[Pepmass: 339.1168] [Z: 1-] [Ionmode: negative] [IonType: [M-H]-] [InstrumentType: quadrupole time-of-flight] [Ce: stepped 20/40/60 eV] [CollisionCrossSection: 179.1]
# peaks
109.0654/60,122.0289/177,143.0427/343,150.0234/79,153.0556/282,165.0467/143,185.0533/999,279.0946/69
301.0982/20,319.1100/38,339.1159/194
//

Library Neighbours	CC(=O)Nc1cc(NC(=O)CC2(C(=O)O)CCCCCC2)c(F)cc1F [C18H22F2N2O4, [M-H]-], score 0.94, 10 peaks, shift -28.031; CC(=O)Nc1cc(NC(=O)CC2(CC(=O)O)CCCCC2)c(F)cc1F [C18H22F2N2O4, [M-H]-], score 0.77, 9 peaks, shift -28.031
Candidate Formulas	C16H18F2N2O4 (+1.8 ppm), C19H17FN2O3 (+5.2 ppm), C12H25N2O5PS (+5.6 ppm), C9H21FN8OS2 (-6.8 ppm); 68 CHNOPSFCl formulas within 10 ppm
Formula	C16H18F2N2O4
Groups	carboxylic acid; amide; benzene ring; aryl fluoride
Smiles	CC(=O)Nc1cc(NC(=O)CC2(C(=O)O)CCCC2)c(F)cc1F
